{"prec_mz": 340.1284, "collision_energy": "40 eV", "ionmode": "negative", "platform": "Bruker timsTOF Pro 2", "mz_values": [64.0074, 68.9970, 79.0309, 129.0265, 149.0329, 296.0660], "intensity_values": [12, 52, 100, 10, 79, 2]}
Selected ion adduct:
[M-H]-
Neutral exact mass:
341.1351
What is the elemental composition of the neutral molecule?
C16H18F3N3O2
What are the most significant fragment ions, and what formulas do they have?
149.0329 C5H4F3N2-; 129.0265 C5H3F2N2-
Rings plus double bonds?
8
Predicted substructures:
amide, benzene ring, pyrazole, trifluoromethyl
Annotated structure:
CCOc1ccccc1C(C)NC(=O)c1cc(C(F)(F)F)nn1C
